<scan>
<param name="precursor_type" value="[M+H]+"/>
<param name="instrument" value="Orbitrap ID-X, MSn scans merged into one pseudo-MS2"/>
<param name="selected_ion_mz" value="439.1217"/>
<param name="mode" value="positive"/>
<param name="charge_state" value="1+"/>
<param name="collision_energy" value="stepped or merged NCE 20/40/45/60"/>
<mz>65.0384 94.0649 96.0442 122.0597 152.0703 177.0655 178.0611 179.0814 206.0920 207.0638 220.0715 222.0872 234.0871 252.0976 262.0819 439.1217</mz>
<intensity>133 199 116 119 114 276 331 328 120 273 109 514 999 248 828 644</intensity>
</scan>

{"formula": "C19H17F3N4O5", "smiles": "O=c1c2c(OC)c(C)cnc2n(C)c(=O)n1CC(=O)Nc1ccc(OC(F)(F)F)cc1"}
